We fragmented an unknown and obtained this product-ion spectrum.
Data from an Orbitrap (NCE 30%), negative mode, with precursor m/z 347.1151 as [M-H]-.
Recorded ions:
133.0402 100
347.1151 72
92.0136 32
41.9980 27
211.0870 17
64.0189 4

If [M-H]- is correct, the neutral compound is 347.1151 + 1.0073 = 348.1224 Da.
How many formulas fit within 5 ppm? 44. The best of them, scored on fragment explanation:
C19H16N4O3 +0.4 ppm, 100%
C11H20N6O5S +2.3 ppm, 100%
C14H17ClN8O +2.8 ppm, 100%
C16H17FN4O4 -2.9 ppm, 100%
Parsimony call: C19H16N4O3 (+0.4 ppm, RDBE 14) beats C11H20N6O5S, which covers the fragments equally but needs more heteroatom kinds.
Consistent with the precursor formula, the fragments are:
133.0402 C7H5N2O-, loss of C12H10N2O2
64.0189 C4H2N-, loss of C15H13N3O3
41.9980 CNO-, loss of C18H15N3O2; cyanate
Substructure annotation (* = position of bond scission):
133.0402 *c1cc(-c2ccco2)[nH]n1
Best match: c1(-c2ccco2)cc(C(=O)Nc2cccc(-c3nc(C)c(C)o3)c2)n[nH]1 [C19H16N4O3]
